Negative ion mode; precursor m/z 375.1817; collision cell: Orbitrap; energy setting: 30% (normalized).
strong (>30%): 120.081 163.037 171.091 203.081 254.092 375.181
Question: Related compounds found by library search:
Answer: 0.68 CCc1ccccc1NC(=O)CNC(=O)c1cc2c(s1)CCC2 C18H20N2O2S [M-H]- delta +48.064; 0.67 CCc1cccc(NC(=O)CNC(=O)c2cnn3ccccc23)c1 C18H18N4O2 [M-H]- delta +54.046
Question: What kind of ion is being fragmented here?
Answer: [M-H]-
Question: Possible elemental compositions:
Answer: C17H24F4N4O (+0.9 ppm), C18H29FO7 (-2.0 ppm), C22H24N4O2 (-2.5 ppm), C16H29ClN4O4 (+3.3 ppm), C14H31ClF2N4OS (+3.9 ppm); 35 CHNOPSFCl formulas within 5 ppm
Question: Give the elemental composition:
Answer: C22H24N4O2
Question: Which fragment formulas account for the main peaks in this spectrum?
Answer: 254.092 C14H12N3O2-; 203.081 C11H11N2O2-; 171.091 C11H11N2-; 163.037 C7H5N3O2-; 120.081 C8H10N-
Question: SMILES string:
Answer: Cc1cccc(C)c1NC(=O)CNC(=O)c1cnn(Cc2ccccc2)c1C
